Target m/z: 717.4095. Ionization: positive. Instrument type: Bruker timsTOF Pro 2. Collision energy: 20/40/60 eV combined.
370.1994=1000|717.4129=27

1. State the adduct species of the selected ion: [2M+Na]+
2. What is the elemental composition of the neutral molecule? C20H29NO4
